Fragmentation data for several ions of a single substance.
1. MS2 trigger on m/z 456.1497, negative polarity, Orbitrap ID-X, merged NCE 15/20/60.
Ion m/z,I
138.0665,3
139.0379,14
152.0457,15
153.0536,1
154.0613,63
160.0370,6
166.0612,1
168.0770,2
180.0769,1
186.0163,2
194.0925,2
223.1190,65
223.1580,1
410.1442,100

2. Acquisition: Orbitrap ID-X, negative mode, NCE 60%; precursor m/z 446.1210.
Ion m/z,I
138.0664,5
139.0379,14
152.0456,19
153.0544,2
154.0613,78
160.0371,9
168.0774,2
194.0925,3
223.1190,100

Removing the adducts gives 411.1515 from 456.1497 as [M+HCOO]-, 411.1516 from 446.1210 as [M+Cl]-.
State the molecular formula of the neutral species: C18H20F3N5O3
Main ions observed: from the [M+Cl]- precursor, 223.1190 C10H15N4O2-
Connectivity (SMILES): COc1cc(N2CCN(C(=O)Nc3cccc(C(F)(F)F)c3)CC2)nc(OC)n1
